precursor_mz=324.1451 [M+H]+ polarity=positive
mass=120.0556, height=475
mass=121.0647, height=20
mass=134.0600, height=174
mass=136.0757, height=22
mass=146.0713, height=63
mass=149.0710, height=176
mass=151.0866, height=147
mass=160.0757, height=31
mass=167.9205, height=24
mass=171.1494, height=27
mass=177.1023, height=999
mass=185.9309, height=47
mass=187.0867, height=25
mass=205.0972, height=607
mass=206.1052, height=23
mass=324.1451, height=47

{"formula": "C17H17N5O2", "fragments": "205.0972 C11H13N2O2+; 177.1023 C10H13N2O+; 120.0556 C6H6N3+", "smiles": "C(=O)(NN=Cc1cccc(OC)c1)C(C)n1nnc2ccccc21", "instrument": "Orbitrap ID-X", "collision_energy": "NCE 30%"}
